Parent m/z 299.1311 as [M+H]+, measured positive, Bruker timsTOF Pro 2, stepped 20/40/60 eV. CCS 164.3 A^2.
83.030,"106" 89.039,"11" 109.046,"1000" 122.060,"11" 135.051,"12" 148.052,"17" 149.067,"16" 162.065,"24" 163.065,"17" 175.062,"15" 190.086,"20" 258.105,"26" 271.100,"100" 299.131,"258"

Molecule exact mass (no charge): 298.1230. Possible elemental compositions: C10H23ClN4O2S (+2.7 ppm), C16H15FN4O (+2.8 ppm), C15H19FO5 (+7.3 ppm), C13H21F3O2S (+8.0 ppm); 32 CHNOPSFCl formulas within 10 ppm. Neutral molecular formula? C16H15FN4O. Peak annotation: 271.100 C14H12FN4O+; 109.046 C7H6F+. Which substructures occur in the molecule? benzene ring, pyrimidine, aryl fluoride. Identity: N-cyclopropyl-N-[(2-fluorophenyl)methyl]-3-methyl-[1,2]oxazolo[5,4-d]pyrimidin-4-amine. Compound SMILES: Cc1noc2ncnc(N(Cc3ccccc3F)C3CC3)c12.
